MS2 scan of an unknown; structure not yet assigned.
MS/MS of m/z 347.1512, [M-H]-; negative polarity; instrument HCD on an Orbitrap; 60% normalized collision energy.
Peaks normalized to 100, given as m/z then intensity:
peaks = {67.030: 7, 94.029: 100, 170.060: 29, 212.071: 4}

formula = C20H20N4O2
smiles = O=C(NC1CC(Cn2cccn2)C1)c1ccc(Oc2cccnc2)cc1
